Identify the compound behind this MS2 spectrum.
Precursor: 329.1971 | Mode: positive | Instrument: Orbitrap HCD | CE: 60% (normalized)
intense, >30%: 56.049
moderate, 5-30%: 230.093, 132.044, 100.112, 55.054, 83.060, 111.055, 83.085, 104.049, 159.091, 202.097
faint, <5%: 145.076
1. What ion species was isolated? [M+H]+
2. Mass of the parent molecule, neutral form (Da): 328.1899
3. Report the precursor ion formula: C18H25N4O2+
4. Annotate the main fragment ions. 230.093 C12H12N3O2+, 100.112 C6H14N+, 83.060 C4H7N2+, 56.049 C3H6N+, 55.054 C4H7+
5. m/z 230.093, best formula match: C12H12N3O2+
6. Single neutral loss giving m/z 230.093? C6H13N
7. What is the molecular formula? C18H24N4O2
8. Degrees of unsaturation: 9
9. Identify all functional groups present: urea; benzene ring; piperidine; pyrazole
10. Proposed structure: Cc1c(NC(=O)N2CCC(C)CC2)c(=O)n(-c2ccccc2)n1C
